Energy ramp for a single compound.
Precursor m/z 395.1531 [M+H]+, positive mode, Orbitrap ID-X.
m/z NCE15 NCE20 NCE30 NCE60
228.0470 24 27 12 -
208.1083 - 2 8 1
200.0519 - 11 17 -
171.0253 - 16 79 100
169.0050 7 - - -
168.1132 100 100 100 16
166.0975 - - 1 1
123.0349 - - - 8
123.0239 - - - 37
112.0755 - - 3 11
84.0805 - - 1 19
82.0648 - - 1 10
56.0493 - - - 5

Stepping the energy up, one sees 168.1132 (C8H14N3O+) lose its lead to 171.0253 (C8H5F2O2+).
Main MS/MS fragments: 228.0470 C10H8F2NO3+; 200.0519 C9H8F2NO2+; 171.0253 C8H5F2O2+; 168.1132 C8H14N3O+; 123.0239 C7H4FO+; 112.0755 C6H10NO+; 84.0805 C5H10N+; 82.0648 C5H8N+
Composition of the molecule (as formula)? C18H20F2N4O4
Any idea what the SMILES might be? Cc1noc(C2CCN(C(=O)CNC(=O)c3ccccc3OC(F)F)CC2)n1
Putative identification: 2-(difluoromethoxy)-N-{2-[4-(3-methyl-1,2,4-oxadiazol-5-yl)piperidin-1-yl]-2-oxoethyl}benzamide
